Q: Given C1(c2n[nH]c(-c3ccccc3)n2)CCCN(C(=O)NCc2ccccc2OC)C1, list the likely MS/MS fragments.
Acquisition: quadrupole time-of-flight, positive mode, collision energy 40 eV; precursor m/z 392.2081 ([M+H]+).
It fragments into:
91.055 : 63 [C7H7+] | 93.070 : 13 [C7H9+] | 121.065 : 100 [C8H9O+] | 158.072 : 3 [C9H8N3+] | 160.087 : 2 [C9H10N3+] | 172.087 : 3 [C10H10N3+] | 198.103 : 8 [C12H12N3+] | 200.119 : 18 [C12H14N3+] |
210.103 : 8 [C13H12N3+] | 212.119 : 36 [C13H14N3+] | 226.099 : 2 [C13H12N3O+] | 227.130 : 8 [C13H15N4+] | 229.146 : 35 [C13H17N4+] | 238.098 : 13 [C14H12N3O+] | 255.125 : 93 [C14H15N4O+]
